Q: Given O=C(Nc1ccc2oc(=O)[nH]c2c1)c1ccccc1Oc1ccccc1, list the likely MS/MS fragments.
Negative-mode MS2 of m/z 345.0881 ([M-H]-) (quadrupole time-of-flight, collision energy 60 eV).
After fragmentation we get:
251.044 : 3 | 250.038 : 6 | 225.064 : 3 |
197.070 : 4 | 196.039 : 8 | 175.014 : 23 |
159.020 : 15 | 148.028 : 100 | 134.024 : 2 |
118.030 : 4 | 105.022 : 3 | 93.035 : 95
Ion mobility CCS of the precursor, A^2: 180.4
